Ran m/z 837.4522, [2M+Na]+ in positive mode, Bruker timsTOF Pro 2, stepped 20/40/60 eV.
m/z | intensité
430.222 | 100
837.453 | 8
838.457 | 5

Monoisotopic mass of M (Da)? 407.2321. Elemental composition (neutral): C23H29N5O2. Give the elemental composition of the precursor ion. C46H58N10NaO4+. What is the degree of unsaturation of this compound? 12.
